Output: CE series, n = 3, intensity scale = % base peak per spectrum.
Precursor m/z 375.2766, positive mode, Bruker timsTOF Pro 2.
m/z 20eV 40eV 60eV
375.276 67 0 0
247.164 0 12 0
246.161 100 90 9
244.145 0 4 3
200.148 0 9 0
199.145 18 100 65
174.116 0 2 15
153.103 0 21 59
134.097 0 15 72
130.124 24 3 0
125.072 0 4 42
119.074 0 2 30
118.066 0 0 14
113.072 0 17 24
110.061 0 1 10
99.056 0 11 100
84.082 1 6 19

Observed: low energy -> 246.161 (C14H20N3O+) base peak; high energy -> 99.056 (C4H7N2O+) base peak.
ADDUCT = [M+H]+
FRAGMENTS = 246.161 C14H20N3O+, 199.145 C10H19N2O2+, 174.116 C11H14N2+, 153.103 C8H13N2O+, 134.097 C9H12N+, 130.124 C7H16NO+, 125.072 C6H9N2O+, 119.074 C8H9N+
FORMULA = C21H34N4O2
SMILES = CCOC1CCN(C(=O)NCCN2CCN(c3cccc(C)c3)CC2)CC1
